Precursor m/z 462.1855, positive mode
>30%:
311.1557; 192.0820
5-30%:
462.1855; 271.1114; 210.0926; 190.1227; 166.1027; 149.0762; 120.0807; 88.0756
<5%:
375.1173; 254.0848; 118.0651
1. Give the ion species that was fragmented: [M+H]+
2. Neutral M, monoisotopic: 461.1785
3. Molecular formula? C23H28FN3O4S
4. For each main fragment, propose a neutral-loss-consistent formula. 311.1557 C19H20FN2O+, 192.0820 C11H11FNO+, 120.0807 C8H10N+
5. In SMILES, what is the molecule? O=C(NCc1ccccc1CS(=O)(=O)N1CCOCC1)N1CCCC1c1ccc(F)cc1
6. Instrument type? Orbitrap ID-X
7. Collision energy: NCE 20
